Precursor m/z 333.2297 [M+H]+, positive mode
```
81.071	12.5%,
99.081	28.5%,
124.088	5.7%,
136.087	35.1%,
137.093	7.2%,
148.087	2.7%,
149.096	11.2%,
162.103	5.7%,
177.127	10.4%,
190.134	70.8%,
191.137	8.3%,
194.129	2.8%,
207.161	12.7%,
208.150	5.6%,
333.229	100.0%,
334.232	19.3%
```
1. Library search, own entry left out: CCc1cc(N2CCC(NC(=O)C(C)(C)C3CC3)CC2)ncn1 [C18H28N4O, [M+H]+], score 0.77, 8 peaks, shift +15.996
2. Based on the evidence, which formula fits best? C18H28N4O2
3. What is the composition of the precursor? C18H29N4O2+
4. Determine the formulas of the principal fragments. 190.134 C11H16N3+, 136.087 C7H10N3+, 99.081 C6H11O+
5. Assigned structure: Cc1cc(N2CCCC2CNC(=O)C2(C)CCOCC2)nc(C)n1
6. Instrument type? Bruker timsTOF Pro 2
7. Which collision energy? 40 eV
8. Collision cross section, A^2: 186.9
